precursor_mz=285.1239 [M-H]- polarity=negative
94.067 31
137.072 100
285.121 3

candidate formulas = C14H20F2N2S (-1.2 ppm), C10H19N6O2P (+1.6 ppm), C16H18N2O3 (-2.0 ppm), C7H20FN6O3P (-2.4 ppm); 28 CHNOPSFCl formulas within 10 ppm
formula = C16H18N2O3
smiles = Cc1ccc(C(=O)NC(CC(=O)O)c2ccccc2)n1C
instrument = Bruker timsTOF Pro 2
collision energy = 40 eV
ccs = 175.6
